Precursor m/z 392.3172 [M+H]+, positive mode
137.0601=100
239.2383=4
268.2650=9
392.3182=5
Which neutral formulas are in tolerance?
C17H41N7OS (+1.5 ppm), C24H41NO3 (+3.3 ppm), C22H43F2NS (+3.8 ppm); 5 CHNOPSFCl formulas within 5 ppm
Identify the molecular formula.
C24H41NO3
Q: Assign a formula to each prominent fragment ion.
268.2650 C17H34NO+, 239.2383 C16H31O+, 137.0601 C8H9O2+
Class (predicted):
Benzenoids > Phenols
Annotated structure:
CCCCCCCCCCCCCCCC(=O)NCc1ccc(O)c(OC)c1
Proper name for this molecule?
Palvanil
Which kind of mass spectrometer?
Orbitrap ID-X
CE:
15% (normalized)
